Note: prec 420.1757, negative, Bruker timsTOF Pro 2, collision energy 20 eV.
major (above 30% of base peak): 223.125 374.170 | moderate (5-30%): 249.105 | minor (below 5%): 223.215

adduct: [M+HCOO]-
formula: C20H23F2N3O2
rdbe: 10
smiles: CCCC(NC(=O)NCc1ccc(F)cc1)C(=O)NCc1ccc(F)cc1
